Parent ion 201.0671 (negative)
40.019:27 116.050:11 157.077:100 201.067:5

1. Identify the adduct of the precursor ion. [M-H]-
2. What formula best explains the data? C11H10N2O2
3. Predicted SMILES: Cc1ccccc1-c1cc(C(=O)O)[nH]n1
4. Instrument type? Orbitrap ID-X
5. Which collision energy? NCE 20
